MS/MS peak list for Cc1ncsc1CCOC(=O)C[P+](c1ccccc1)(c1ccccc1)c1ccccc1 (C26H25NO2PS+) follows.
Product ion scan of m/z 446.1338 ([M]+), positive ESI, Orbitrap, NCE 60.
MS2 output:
(65.0387, 135);(68.0496, 96);(79.0544, 86) (C6H7+);(85.0108, 111);(98.0061, 112) (C4H4NS+);(99.0265, 187);(108.0125, 261);(126.0374, 618) (C6H8NS+);(183.0365, 119) (C12H8P+);(184.0443, 123);(185.0522, 75) (C12H10P+);(201.0468, 88);(219.0575, 145);(261.0835, 239) (C18H14P+);(262.0912, 623);(275.0992, 154) (C19H16P+);(277.1149, 180) (C19H18P+);(279.0946, 88);(303.0943, 339) (C20H16OP+);(321.1047, 999) (C20H18O2P+)
